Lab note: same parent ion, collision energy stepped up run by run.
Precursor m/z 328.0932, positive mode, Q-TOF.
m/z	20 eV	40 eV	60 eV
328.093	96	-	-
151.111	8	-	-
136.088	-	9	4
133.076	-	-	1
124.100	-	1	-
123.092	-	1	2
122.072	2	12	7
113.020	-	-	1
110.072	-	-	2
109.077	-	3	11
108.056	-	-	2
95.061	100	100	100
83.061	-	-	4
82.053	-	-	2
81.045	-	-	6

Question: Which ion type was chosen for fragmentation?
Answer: [M+H]+
Question: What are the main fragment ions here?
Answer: 95.061 C5H7N2+
Question: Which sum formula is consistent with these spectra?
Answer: C14H15F2N3O2S
Question: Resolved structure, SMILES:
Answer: Cn1ccnc1CN(C1CC1)S(=O)(=O)c1cc(F)ccc1F
Question: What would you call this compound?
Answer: N-cyclopropyl-2,5-difluoro-N-[(1-methyl-1H-imidazol-2-yl)methyl]benzene-1-sulfonamide
